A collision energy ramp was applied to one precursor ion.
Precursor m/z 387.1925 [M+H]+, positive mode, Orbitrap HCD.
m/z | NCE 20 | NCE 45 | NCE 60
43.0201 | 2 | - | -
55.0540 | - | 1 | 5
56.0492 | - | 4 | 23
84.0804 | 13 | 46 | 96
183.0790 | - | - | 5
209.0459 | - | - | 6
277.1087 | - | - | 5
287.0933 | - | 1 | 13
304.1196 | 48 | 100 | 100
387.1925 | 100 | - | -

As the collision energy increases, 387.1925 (C22H23N6O+) gives way to 304.1196 (C17H14N5O+) as the dominant ion.
Question: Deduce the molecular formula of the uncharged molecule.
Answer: C22H22N6O
Question: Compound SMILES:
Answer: Nc1ncnc2c1c(-c1ccc(Oc3ccccc3)cc1)nn2C1CCCNC1
Question: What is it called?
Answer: Btk inhibitor 1
